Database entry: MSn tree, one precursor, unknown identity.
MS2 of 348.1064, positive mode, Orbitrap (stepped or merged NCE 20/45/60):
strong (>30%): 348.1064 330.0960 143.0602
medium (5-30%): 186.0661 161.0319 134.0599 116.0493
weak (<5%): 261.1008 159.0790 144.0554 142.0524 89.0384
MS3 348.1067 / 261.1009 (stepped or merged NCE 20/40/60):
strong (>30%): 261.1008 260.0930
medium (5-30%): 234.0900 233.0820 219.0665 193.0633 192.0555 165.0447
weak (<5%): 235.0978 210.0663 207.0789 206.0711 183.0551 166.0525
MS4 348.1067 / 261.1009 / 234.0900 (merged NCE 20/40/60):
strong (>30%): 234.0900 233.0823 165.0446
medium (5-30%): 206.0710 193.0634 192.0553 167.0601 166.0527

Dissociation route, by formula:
C16H13F3N5O+, minus CH2F3O gives C15H11N5+, minus CHN gives C14H10N4+
Question: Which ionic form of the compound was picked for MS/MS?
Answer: [M+H]+
Question: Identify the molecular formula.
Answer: C16H12F3N5O
Question: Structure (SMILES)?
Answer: Cc1nc(C(=O)Nc2cccc(-c3ccn[nH]3)c2)cc(C(F)(F)F)n1
